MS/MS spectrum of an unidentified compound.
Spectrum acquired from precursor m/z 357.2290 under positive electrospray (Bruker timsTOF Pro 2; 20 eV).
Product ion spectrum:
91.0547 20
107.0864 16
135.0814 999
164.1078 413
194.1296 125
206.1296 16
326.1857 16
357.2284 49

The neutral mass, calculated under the [M+H]+ assumption, is 357.2290 - 1.0073 = 356.2217 Da.
36 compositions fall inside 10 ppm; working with C20H28N4O2 (+1.4 ppm; RDBE 9).
So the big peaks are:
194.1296 C10H16N3O+, loss of C10H13NO
164.1078 C10H14NO+, loss of C10H15N3O
135.0814 C9H11O+, loss of C11H18N4O
Structural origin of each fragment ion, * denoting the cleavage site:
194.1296 *C1CCC(=O)N(C)C1c1cnn(C)c1
164.1078 *CNCc1ccccc1OCC
135.0814 *Cc1ccccc1OCC
Pretty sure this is (5R,6S)-5-({[(2-ethoxyphenyl)methyl]amino}methyl)-1-methyl-6-(1-methyl-1H-pyrazol-4-yl)piperidin-2-one, C20H28N4O2, SMILES CCOc1ccccc1CNCC1CCC(=O)N(C)C1c1cnn(C)c1.
Isomers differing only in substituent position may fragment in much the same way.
